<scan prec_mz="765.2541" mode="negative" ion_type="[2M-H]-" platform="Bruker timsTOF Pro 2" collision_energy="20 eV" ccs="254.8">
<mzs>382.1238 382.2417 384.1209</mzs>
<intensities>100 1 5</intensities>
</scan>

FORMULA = C20H21N3O3S
